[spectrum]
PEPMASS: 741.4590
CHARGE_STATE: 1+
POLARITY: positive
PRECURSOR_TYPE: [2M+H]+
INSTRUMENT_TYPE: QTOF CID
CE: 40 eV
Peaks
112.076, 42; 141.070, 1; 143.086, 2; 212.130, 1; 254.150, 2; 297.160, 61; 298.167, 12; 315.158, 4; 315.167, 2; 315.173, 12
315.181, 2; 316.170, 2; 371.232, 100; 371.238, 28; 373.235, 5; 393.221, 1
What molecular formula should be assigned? C22H30N2O3
Determine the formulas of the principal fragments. 371.232 C22H31N2O3+; 297.160 C18H21N2O2+; 112.076 C6H10NO+
How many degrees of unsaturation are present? 9
What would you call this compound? 2-methylpropyl 4-[(1S,8S)-9-azatricyclo[6.2.2.0,2,7]dodeca-2,4,6-triene-9-carbonyl]piperidine-1-carboxylate
Structure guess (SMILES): CC(C)COC(=O)N1CCC(C(=O)N2CC3CCC2c2ccccc23)CC1
